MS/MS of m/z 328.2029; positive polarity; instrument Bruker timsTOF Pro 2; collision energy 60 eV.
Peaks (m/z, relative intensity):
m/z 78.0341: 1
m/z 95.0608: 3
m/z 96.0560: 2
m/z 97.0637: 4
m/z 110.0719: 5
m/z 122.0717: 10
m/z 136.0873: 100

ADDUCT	[M+H]+
NEUTRAL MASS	327.1947
FRAGMENTS	136.0873 C7H10N3+; 122.0717 C6H8N3+; 110.0719 C5H8N3+; 97.0637 C6H9O+
FORMULA	C19H25N3O2
RDBE	9
GROUPS	benzene ring
SMILES	c1cc(OC2CCCCC2)ccc1OCc1nnc2n1CCCC2
NAME	3-{[4-(cyclohexyloxy)phenoxy]methyl}-5H,6H,7H,8H-[1,2,4]triazolo[4,3-a]pyridine
